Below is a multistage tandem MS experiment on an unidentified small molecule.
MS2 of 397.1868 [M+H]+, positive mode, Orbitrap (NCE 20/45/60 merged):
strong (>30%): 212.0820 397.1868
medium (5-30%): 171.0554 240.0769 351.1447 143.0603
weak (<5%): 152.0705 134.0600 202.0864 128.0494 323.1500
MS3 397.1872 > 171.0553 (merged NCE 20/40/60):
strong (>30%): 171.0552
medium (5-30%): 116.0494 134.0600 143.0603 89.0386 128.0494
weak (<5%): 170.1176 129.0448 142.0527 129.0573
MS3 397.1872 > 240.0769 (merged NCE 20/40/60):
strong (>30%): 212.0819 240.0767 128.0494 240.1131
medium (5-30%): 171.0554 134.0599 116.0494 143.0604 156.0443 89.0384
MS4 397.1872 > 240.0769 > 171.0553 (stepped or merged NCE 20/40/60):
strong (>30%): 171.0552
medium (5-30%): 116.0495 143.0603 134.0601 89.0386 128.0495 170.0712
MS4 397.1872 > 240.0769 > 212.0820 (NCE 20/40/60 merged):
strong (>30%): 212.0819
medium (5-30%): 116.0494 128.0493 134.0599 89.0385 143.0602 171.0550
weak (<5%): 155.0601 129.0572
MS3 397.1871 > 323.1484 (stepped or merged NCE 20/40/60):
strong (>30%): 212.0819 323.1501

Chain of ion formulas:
C21H25N4O4+ -(C11H18N2O3)-> C10H7N2O+
C21H25N4O4+ -(C8H15NO2)-> C13H10N3O2+ -(C3H3NO)-> C10H7N2O+
C21H25N4O4+ -(C8H15NO2)-> C13H10N3O2+ -(CO)-> C12H10N3O+
C21H25N4O4+ -(C3H6O2)-> C18H19N4O2+
Formula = C21H24N4O4
Smiles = CCOC(=O)C1CCCN(C(=O)Cn2ccc3ccc(-c4nnc(C)o4)cc32)C1
Name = ETHYL 1-{2-[6-(5-METHYL-1,3,4-OXADIAZOL-2-YL)-1H-INDOL-1-YL]ACETYL}PIPERIDINE-3-CARBOXYLATE
